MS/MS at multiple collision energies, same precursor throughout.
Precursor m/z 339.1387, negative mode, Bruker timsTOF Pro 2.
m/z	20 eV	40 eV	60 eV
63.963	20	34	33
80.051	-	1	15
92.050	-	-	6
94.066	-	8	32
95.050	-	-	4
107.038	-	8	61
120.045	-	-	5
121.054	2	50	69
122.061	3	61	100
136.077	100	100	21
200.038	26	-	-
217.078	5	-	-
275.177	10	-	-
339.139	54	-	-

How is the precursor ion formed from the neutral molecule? [M-H]-. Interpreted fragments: 200.038 C8H10NO3S-, 122.061 C7H8NO-, 121.054 C7H7NO-, 107.038 C6H5NO-, 94.066 C6H8N-, 80.051 C5H6N-, 63.963 O2S-. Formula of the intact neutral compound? C16H24N2O4S. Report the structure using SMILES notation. Cn1ccc(CS(=O)(=O)CC(=O)NCC2CCCCC2)cc1=O.
